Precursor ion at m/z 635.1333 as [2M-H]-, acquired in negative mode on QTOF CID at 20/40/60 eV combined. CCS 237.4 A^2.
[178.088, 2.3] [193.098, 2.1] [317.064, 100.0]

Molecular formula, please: C12H18N2O4S2
functional_groups: amide; sulfonamide; thioether; furan
Inferred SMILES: NS(=O)(=O)c1cc(C(=O)N2CCSC(CC)C2)c(C)o1
